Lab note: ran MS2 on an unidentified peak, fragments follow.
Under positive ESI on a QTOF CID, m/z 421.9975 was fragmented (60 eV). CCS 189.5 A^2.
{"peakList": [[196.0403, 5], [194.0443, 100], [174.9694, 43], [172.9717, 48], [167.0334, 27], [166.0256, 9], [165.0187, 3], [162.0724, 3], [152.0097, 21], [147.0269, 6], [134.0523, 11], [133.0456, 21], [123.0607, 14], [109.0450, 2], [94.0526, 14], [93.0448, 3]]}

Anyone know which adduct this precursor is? [M+H]+
MolecularFormula: C17H13BrFN3O2S
Canonical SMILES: Cc1sc(=O)n(CC(=O)Nc2ccncc2Br)c1-c1ccc(F)cc1
